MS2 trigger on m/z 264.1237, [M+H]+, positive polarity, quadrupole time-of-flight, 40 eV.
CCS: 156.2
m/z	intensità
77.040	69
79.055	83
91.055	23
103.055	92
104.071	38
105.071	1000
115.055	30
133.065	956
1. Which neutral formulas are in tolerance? C14H17NO4 (+2.5 ppm), C12H22FNS2 (-5.1 ppm), C9H17F4NO3 (+7.5 ppm); 15 CHNOPSFCl formulas within 10 ppm
2. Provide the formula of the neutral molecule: C14H17NO4
3. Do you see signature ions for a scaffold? 91.055 = benzyl/tropylium, 77.040 = phenyl
4. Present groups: carboxylic acid, amide, benzene ring
5. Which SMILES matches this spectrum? CCN(CC(=O)O)C(=O)C1CCOc2ccccc21
